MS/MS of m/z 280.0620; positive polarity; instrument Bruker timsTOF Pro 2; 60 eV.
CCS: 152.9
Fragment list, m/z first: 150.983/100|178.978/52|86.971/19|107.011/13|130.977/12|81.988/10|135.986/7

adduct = [M+H]+
formula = C11H12F3NO2S
smiles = O=C(c1cscc1C(F)(F)F)N1CC(CCO)C1
